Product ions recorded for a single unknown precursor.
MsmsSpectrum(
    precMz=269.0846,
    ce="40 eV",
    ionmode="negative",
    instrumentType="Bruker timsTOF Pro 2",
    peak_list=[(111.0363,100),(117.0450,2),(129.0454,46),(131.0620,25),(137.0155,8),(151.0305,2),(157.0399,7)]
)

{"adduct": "[M-H]-", "neutral_mass": "270.0917", "formula": "C14H11FN4O", "groups": "amide; pyridine; aryl fluoride", "smiles": "O=C(Cc1c[nH]c2ncccc12)Nc1cncc(F)c1", "name": "N-(5-fluoropyridin-3-yl)-2-{1H-pyrrolo[2,3-b]pyridin-3-yl}acetamide"}
